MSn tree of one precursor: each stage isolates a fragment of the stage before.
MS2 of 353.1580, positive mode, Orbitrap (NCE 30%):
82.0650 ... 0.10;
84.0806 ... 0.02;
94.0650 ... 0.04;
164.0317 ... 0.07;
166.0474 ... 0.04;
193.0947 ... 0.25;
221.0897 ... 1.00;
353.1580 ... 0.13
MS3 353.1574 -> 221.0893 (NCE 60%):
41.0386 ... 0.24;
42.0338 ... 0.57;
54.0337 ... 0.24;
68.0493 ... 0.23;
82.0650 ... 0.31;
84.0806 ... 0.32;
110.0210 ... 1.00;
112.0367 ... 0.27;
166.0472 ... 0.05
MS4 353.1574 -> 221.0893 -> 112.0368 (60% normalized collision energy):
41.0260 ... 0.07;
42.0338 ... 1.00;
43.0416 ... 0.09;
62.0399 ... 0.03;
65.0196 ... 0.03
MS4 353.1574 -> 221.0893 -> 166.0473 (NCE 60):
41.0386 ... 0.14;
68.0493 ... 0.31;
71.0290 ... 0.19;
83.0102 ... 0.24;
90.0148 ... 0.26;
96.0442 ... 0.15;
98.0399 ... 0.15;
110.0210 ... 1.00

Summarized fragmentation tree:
C17H20F3N4O+ -(C8H8N2)-> C9H12F3N2O+ -(C6H7NO)-> C3H5F3N+
C17H20F3N4O+ -(C8H8N2)-> C9H12F3N2O+ -(C3H5N)-> C6H7F3NO+
{"adduct": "[M+H]+", "formula": "C17H19F3N4O", "smiles": "Cc1nc2ccccc2n1C1CN(C2CCN(CC(F)(F)F)C2=O)C1"}
